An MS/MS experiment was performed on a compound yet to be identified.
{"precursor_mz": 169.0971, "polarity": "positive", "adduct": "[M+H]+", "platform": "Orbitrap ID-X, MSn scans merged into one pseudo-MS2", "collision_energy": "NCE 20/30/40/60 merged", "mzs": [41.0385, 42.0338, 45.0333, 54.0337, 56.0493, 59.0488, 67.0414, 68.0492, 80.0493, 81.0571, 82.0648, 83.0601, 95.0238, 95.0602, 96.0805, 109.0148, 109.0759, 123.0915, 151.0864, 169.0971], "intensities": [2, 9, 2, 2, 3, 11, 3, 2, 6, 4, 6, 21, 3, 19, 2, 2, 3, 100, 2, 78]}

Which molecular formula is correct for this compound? C8H12N2O2. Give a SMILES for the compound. Cn1cc(C(C)(C)C(=O)O)cn1.
